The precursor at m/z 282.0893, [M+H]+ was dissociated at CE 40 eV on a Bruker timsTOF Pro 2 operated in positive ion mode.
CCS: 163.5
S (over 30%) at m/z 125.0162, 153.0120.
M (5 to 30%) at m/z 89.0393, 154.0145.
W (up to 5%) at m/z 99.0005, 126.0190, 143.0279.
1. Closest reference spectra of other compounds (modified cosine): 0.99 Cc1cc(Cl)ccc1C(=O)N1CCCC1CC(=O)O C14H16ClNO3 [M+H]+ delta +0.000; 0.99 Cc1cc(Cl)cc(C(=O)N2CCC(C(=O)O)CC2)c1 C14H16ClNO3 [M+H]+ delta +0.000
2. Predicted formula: C14H16ClNO3
3. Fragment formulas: 153.0120 C8H6ClO+; 125.0162 C7H6Cl+; 89.0393 C7H5+
4. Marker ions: 125.0162 = chlorobenzyl
5. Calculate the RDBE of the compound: 7
6. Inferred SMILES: Cc1ccc(C(=O)N2CCC(C)(C(=O)O)C2)cc1Cl
7. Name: 1-(3-chloro-4-methylbenzoyl)-3-methylpyrrolidine-3-carboxylic acid
